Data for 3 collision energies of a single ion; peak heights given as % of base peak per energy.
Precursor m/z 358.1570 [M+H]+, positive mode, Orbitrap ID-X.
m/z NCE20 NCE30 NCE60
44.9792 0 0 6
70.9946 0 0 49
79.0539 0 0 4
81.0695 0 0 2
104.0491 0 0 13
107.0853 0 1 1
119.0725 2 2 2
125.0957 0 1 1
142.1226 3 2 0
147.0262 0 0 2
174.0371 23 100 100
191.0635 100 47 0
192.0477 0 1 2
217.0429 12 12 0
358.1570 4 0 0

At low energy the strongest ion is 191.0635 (C10H11N2S+), but at high energy 174.0371 (C10H8NS+) outgrows it.
fragments	217.0429 C11H9N2OS+, 191.0635 C10H11N2S+, 174.0371 C10H8NS+, 104.0491 C7H6N+
formula	C19H23N3O2S
smiles	O=C(NCc1csc(-c2ccccc2)n1)NC1CCCC2OCCC12
